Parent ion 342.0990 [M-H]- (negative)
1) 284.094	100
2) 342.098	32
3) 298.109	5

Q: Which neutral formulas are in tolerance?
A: C11H23ClN3O5P (-0.3 ppm), C18H17NO6 (+2.0 ppm), C8H19Cl2N9O2 (+7.0 ppm); 71 CHNOPSFCl formulas within 10 ppm
Q: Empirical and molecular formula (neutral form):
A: C18H17NO6
Q: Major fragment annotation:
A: 298.109 C17H16NO4-, 284.094 C16H14NO4-
Q: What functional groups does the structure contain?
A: carboxylic acid, amide, benzene ring
Q: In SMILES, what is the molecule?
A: O=C(O)COc1ccc(CCNC(=O)c2cccc3c2OCO3)cc1
Q: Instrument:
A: Bruker timsTOF Pro 2
Q: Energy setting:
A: 20 eV
Q: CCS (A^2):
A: 178.3
